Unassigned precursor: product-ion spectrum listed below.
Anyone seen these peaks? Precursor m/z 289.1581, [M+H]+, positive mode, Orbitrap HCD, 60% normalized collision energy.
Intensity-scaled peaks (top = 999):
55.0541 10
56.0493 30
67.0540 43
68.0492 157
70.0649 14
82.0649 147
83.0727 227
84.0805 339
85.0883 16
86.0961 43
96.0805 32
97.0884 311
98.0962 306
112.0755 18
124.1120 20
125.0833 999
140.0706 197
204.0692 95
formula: C13H24N2O3S
smiles: CS(=O)(=O)CC(=O)N1CCCC1CN1CCCCC1
